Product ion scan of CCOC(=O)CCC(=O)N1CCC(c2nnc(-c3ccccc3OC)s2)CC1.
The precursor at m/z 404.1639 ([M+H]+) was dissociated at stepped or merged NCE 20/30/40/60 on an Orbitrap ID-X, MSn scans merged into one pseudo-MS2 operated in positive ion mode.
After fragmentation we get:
MZ: 404.1622 358.1215 330.1269 317.0929 276.1166 259.0898 244.0665 130.0683 113.0417 101.0231 82.0650 55.0178
rel. int.: 0.12 1.00 0.34 0.07 0.71 0.14 0.15 0.06 0.10 0.11 0.11 0.08
